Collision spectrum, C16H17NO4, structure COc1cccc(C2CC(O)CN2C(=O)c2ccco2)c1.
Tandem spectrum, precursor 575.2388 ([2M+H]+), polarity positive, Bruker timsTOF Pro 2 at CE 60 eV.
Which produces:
mz,intensity,formula
159.0804,100,C11H11O+
95.0130,73,C5H3O2+
144.0580,59,C10H8O+
154.0510,30,C7H8NO3+
288.1250,22,C16H18NO4+
112.0396,20,C5H6NO2+
136.0401,13,C7H6NO2+
135.0802,13,C9H11O+
